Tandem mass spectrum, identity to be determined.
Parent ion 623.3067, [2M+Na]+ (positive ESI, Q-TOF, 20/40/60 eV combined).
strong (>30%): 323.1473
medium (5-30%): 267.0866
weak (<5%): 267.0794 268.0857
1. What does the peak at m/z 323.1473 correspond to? C16H20N4NaO2+
2. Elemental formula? C16H20N4O2
3. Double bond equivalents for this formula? 9
4. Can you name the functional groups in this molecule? amide; lactam; benzene ring; imidazole
5. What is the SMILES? CC(C)(C)n1c(NC(=O)C2CCC(=O)N2)nc2ccccc21
